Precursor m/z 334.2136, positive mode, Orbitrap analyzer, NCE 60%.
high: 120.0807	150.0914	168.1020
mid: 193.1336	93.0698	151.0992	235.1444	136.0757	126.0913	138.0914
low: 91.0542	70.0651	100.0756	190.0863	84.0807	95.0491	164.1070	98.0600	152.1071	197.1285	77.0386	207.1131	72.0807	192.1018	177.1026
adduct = [M+H]+
formula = C18H27N3O3
smiles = O(C)c1c(C)cnc(CN2CCOC(C(=O)N3CCCC3)C2)c1C
name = 4-[(4-methoxy-3,5-dimethylpyridin-2-yl)methyl]-2-(pyrrolidine-1-carbonyl)morpholine
